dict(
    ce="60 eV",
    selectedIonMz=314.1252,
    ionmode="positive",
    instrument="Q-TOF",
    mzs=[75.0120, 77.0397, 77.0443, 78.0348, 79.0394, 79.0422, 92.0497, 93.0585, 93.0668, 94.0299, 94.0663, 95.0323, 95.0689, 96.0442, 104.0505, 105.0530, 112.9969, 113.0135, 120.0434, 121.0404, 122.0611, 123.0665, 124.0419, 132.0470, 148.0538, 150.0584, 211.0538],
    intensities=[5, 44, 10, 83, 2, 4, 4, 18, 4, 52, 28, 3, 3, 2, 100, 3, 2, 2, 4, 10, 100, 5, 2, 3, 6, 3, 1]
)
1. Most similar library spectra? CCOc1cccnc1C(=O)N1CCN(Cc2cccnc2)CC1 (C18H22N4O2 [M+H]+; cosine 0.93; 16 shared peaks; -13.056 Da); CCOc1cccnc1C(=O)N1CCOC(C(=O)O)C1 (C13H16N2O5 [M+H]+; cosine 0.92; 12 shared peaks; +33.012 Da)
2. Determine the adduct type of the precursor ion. [M+H]+
3. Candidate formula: C15H15N5O3
4. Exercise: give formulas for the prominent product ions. 122.0611 C7H8NO+; 104.0505 C7H6N+; 78.0348 C5H4N+
5. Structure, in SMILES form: CCOc1cccnc1C(=O)NCc1nc(-c2ccco2)n[nH]1
